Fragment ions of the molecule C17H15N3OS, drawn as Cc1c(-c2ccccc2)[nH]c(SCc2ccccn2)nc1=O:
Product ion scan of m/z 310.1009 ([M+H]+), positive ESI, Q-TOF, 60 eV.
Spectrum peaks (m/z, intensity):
80.0497 409 C5H6N+
92.0501 800 C6H6N+
115.0550 446
117.0708 292
118.0538 344
122.0067 314 C6H4NS+
124.0224 999 C6H6NS+
130.0661 254
